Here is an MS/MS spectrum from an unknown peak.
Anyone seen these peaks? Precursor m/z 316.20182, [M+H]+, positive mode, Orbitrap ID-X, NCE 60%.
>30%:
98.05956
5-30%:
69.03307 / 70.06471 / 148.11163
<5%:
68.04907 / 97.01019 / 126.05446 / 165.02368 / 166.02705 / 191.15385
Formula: C18H25N3O2
Smiles: C(C(=O)N1CCN(c2c(C)cccc2C)CC1)N1CCCC1=O
